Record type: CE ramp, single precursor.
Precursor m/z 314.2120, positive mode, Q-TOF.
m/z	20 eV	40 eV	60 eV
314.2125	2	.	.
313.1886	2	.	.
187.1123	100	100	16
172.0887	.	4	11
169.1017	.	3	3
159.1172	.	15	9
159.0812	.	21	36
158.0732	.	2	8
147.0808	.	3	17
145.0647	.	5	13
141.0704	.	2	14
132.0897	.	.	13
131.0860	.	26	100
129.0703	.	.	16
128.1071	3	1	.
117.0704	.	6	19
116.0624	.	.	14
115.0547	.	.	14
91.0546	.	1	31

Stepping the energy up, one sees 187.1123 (C13H15O+) lose its lead to 131.0860 (C10H11+).
{"adduct": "[M+H]+", "fragments": "187.1123 C13H15O+; 172.0887 C12H12O+; 159.1172 C12H15+; 159.0812 C11H11O+; 147.0808 C10H11O+; 145.0647 C10H9O+; 141.0704 C11H9+; 131.0860 C10H11+", "formula": "C20H27NO2", "smiles": "O1CCCC(NC2CC3OCCCC23)c2cc3c(cc21)CCC3"}
